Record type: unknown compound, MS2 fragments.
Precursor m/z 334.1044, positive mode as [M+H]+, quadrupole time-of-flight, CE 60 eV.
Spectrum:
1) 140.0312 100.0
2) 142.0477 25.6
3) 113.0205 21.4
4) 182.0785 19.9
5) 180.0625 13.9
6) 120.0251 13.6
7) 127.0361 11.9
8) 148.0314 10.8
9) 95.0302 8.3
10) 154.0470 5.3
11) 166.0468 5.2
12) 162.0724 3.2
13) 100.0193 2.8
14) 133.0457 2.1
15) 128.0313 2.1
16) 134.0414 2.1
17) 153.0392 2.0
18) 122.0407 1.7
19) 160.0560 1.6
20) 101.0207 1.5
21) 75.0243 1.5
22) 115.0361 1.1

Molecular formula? C13H17F2N3O3S
Candidate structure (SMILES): CS(=O)(=O)NCC(=O)NC1CCN(c2ccc(F)cc2F)C1
Name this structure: N-[1-(2,4-difluorophenyl)pyrrolidin-3-yl]-2-methanesulfonamidoacetamide
